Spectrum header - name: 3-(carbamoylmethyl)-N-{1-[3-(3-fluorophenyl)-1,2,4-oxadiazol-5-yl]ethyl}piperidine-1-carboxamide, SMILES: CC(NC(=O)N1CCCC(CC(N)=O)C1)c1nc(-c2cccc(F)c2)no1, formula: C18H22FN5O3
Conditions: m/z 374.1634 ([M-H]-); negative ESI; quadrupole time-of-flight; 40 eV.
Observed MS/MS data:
n,mass/charge,RelativeIntensity
1,111.0200,482
2,141.1030,1000
3,189.0460,79
4,235.1200,39
